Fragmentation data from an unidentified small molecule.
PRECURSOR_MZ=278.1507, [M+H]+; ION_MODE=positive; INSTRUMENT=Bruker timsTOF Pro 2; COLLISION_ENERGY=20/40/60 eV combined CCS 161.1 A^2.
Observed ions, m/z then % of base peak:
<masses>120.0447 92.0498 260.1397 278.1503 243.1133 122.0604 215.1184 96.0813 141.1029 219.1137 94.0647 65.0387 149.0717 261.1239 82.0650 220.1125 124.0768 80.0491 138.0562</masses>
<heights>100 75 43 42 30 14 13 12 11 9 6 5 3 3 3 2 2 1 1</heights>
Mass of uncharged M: 277.1426
Empirical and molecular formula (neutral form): C14H19N3O3
What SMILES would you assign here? Cc1ccc(C(=O)N2CCCC(O)(CC(N)=O)C2)cn1
Assigned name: 2-[3-hydroxy-1-(6-methylpyridine-3-carbonyl)piperidin-3-yl]acetamide
